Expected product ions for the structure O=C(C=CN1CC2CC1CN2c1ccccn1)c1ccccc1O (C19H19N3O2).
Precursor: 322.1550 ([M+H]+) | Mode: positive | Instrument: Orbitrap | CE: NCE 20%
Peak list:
**Abundant [>30%]** 147.0443 [C9H7O2+] / 176.1187 [C10H14N3+]
**Low abundance [<5%]** 159.0920 [C10H11N2+] / 202.1346 [C12H16N3+]
